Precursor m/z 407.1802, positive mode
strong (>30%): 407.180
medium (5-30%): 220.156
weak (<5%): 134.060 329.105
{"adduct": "[M+H]+", "formula": "C19H21F3N6O", "fragments": "220.156 C11H18N5+", "rdbe": "11", "name": "4-{3-METHYL-2H,3H-IMIDAZO[1,2-C]PYRIMIDIN-7-YL}-N-[4-(TRIFLUOROMETHYL)PHENYL]PIPERAZINE-1-CARBOXAMIDE", "smiles": "CC1CN=C2C=C(N3CCN(C(=O)Nc4ccc(C(F)(F)F)cc4)CC3)N=CN21", "instrument": "Orbitrap ID-X", "collision_energy": "20% (normalized)"}
